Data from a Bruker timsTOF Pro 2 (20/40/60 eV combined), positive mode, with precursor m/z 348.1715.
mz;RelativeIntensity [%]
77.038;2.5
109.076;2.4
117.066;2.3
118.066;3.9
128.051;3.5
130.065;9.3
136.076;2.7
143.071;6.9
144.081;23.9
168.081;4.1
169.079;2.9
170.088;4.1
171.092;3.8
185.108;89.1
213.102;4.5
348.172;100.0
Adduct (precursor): [M+H]+
Formula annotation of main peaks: 213.102 C13H13N2O+; 185.108 C12H13N2+; 171.092 C11H11N2+; 168.081 C12H10N+; 144.081 C10H10N+; 143.071 C10H9N+; 130.065 C9H8N+; 118.066 C8H8N+
What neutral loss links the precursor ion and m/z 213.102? C8H9NO
Informative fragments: 77.038 = phenyl
Identify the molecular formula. C21H21N3O2
Which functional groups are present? amide; benzene ring; pyrazole
Please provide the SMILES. Cc1nn(-c2ccccc2)c(C)c1CC(=O)N1CCOc2ccccc21
Give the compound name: 1-(3,4-dihydro-2H-1,4-benzoxazin-4-yl)-2-(3,5-dimethyl-1-phenyl-1H-pyrazol-4-yl)ethan-1-one
